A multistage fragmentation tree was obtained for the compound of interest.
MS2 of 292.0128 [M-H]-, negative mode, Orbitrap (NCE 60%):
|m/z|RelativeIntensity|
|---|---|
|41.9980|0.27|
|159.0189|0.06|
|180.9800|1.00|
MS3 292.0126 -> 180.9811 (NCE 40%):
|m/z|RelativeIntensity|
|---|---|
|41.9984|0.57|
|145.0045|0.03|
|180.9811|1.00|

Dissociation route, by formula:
C12H7ClN3O4- -(C5H5NO2)-> C7H2ClN2O2-
formula	C12H8ClN3O4
smiles	C1(=O)NC(=O)CCC1N1C(=O)c2ccnc(Cl)c2C1=O
